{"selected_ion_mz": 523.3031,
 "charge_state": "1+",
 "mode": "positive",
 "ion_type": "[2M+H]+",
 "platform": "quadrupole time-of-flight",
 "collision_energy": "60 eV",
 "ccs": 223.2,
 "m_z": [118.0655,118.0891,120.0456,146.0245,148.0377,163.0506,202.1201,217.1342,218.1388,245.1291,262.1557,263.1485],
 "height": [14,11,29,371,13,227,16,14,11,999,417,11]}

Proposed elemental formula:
C14H19N3O2
What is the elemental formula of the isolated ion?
C28H39N6O4+
Inferred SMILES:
CC1CCCN(C(=O)c2cccc(NC(N)=O)c2)C1
What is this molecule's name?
[3-(3-methylpiperidine-1-carbonyl)phenyl]urea
